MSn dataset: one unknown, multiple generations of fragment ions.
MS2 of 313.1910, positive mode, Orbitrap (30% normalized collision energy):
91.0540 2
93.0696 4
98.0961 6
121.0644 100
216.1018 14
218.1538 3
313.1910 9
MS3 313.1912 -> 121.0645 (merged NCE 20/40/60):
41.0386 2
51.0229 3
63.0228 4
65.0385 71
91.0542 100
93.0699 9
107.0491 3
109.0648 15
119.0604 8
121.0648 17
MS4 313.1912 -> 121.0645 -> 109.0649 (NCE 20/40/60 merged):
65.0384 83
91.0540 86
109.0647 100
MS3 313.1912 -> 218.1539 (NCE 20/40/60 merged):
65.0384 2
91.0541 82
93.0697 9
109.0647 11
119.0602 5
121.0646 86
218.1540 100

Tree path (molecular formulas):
C19H25N2O2+ -(C11H16N2O)-> C8H9O+ -(C)-> C7H9O+
C19H25N2O2+ -(C5H5NO)-> C14H20NO+
1. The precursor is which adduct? [M+H]+
2. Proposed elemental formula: C19H24N2O2
3. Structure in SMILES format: COc1ccccc1CN1CCCC(COc2ccncc2)C1
